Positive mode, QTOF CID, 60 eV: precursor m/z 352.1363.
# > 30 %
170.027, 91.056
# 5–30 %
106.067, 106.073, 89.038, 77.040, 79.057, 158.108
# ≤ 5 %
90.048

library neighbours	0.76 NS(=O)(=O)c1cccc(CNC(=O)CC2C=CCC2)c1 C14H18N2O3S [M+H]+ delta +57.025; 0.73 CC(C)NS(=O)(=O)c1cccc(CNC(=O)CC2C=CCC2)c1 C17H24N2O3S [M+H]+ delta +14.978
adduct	[M+NH4]+
neutral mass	334.1021
formula	C13H22N2O4S2
precursor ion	C13H26N3O4S2+
diagnostic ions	91.056 = benzyl/tropylium, 77.040 = phenyl
smiles	CC(C)(C)CCS(=O)(=O)NCc1cccc(S(N)(=O)=O)c1
